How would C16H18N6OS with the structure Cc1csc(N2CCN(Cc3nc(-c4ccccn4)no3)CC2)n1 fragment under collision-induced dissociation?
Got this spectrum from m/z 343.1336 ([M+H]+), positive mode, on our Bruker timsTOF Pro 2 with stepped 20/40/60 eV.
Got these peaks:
m/z | INTENSITY | annotation
80.050 | 83 | C5H6N+
82.065 | 223 | C5H8N+
115.033 | 210 | C4H7N2S+
141.049 | 430 | C6H9N2S+
167.064 | 94 | C8H11N2S+
196.091 | 999 | C9H14N3S+
343.133 | 137 | C16H19N6OS+
CCS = 170.8
